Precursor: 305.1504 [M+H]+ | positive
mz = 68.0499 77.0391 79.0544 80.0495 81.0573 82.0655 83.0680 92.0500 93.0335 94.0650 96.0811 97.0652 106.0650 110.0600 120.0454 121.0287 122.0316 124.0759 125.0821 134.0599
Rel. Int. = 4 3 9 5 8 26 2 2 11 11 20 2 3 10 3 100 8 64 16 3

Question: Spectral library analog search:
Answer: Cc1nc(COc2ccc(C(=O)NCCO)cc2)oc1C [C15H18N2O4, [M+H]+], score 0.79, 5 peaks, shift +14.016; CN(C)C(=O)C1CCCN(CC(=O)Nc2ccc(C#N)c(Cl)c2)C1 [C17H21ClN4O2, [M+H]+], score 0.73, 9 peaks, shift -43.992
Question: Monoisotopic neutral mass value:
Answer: 304.1423
Question: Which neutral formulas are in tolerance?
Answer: C16H20N2O4 (+2.7 ppm), C11H20F4N2O3 (+7.0 ppm), C7H19F3N8S (+8.5 ppm); 29 CHNOPSFCl formulas within 10 ppm
Question: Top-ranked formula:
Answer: C16H20N2O4
Question: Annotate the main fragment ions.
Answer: 124.0759 C7H10NO+; 121.0287 C7H5O2+; 110.0600 C6H8NO+; 96.0811 C6H10N+; 94.0650 C6H8N+; 93.0335 C6H5O+; 82.0655 C5H8N+; 79.0544 C6H7+
Question: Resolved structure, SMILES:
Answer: CC(C)c1cnc(COc2ccc(C(=O)NCCO)cc2)o1
Question: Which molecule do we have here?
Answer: N-(2-hydroxyethyl)-4-{[5-(propan-2-yl)-1,3-oxazol-2-yl]methoxy}benzamide
Question: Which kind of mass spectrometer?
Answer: Bruker timsTOF Pro 2
Question: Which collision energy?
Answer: 40 eV
Question: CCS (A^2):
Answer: 183.4
